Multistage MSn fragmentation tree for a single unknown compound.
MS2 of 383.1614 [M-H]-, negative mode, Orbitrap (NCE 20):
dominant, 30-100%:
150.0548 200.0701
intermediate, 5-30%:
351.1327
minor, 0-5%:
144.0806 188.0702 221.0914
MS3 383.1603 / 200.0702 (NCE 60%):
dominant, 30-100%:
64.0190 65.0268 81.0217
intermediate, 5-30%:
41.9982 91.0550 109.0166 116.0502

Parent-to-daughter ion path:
C21H23N2O5-, minus C9H13NO3 gives C12H10NO2-
{"formula": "C21H24N2O5", "smiles": "COC(=O)C(Cc1ccccc1)NC(=O)CCNC(=O)c1cccc(OC)c1"}
